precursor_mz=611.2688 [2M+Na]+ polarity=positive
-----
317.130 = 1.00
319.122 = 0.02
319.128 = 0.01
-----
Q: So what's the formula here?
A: C15H22N2O2S
Q: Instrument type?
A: Bruker timsTOF Pro 2
Q: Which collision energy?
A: stepped 20/40/60 eV
Q: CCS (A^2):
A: 228.3
